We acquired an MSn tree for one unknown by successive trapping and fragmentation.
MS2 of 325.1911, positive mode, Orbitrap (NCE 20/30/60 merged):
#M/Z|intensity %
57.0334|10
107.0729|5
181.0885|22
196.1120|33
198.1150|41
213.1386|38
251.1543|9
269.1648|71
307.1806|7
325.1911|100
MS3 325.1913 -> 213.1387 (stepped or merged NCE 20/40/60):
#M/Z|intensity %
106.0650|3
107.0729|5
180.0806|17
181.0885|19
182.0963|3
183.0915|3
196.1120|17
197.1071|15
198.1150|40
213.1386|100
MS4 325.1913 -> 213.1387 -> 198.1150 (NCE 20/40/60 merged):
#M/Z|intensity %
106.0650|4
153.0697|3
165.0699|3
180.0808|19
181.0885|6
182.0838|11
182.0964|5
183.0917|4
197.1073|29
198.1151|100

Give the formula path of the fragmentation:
C20H25N2O2+ -(C6H8O2)-> C14H17N2+ -(CH3)-> C13H14N2+
Anyone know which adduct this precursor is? [M+H]+
So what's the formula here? C20H24N2O2
Identify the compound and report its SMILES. CCC(=O)Nc1ccc(-c2ccc(NC(=O)CC)c(C)c2)cc1C
